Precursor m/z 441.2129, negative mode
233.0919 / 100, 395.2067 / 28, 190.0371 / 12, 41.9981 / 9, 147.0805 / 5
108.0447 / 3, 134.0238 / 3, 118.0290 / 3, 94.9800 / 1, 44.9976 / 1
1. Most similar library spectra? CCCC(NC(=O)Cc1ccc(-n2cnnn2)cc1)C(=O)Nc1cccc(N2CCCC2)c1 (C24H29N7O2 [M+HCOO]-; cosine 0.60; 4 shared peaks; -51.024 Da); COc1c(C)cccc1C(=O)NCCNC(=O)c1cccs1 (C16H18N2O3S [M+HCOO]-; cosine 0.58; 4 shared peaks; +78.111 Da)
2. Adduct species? [M+HCOO]-
3. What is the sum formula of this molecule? C22H28N4O3
4. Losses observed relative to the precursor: CH2O2 (formic acid from the adduct) to 395.2067
5. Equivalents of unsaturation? 11
6. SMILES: CC(C)C(NC(=O)N1CCN(c2ccccc2)CC1)C(=O)Nc1ccc(O)cc1
7. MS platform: Orbitrap ID-X, MSn scans merged into one pseudo-MS2
8. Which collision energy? merged NCE 15/20/40/60
